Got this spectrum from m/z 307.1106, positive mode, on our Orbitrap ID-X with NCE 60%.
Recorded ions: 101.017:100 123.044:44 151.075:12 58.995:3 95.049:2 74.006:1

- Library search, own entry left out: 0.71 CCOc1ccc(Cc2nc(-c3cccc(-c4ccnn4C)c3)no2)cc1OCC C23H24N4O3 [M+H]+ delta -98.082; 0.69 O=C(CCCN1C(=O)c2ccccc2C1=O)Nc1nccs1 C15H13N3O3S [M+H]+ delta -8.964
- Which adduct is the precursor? [M+H]+
- Neutral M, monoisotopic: 306.1038
- Candidate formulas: C12H22ClF3OS (+0.4 ppm), C15H18N2O3S (-1.6 ppm), C8H18N8OS2 (-3.8 ppm); 29 CHNOPSFCl formulas within 5 ppm
- Which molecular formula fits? C15H18N2O3S
- Formula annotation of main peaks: 151.075 C9H11O2+, 101.017 C3H5N2S+
- Structure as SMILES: CCOc1ccc(CC(=O)Nc2nccs2)cc1OCC
- What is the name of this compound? 2-(3,4-diethoxyphenyl)-N-(1,3-thiazol-2-yl)acetamide
